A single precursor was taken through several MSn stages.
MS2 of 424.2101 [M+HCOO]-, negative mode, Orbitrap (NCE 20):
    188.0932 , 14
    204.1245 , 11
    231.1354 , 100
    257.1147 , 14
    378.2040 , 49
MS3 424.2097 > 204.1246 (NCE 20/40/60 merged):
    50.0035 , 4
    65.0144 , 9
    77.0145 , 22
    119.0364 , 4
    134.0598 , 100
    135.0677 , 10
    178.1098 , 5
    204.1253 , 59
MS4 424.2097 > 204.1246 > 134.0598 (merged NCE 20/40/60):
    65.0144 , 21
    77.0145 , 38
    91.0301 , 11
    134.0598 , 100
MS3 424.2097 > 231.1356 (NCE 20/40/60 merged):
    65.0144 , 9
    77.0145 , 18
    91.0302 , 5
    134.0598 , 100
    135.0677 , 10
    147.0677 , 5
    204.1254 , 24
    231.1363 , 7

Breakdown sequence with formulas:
C21H26N7O3- -(C11H12N2O3)-> C10H14N5- -(C4H8N)-> C6H6N4-
C21H26N7O3- -(C10H11NO3)-> C11H15N6-
Which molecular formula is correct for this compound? C20H25N7O
Resolved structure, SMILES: c1(CC)ccc(NC(=O)N2CCN(c3cnn4c(CC)nnc4c3)CC2)cc1
What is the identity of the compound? 4-{3-ETHYL-[1,2,4]TRIAZOLO[4,3-B]PYRIDAZIN-7-YL}-N-(4-ETHYLPHENYL)PIPERAZINE-1-CARBOXAMIDE
